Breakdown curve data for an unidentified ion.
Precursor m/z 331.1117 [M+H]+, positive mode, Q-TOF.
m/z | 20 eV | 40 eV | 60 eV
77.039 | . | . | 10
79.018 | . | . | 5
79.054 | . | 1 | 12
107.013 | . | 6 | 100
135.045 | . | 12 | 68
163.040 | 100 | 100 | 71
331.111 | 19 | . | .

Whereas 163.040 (C9H7O3+) is the most intense fragment under gentle conditions, 107.013 (C6H3O2+) prevails under harsh ones.
1. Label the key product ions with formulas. 163.040 C9H7O3+, 135.045 C8H7O2+, 107.013 C6H3O2+, 79.054 C6H7+
2. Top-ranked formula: C17H18N2O3S
3. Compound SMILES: O=C(c1ccc2c(c1)OCCO2)N1CCCCC1c1nccs1
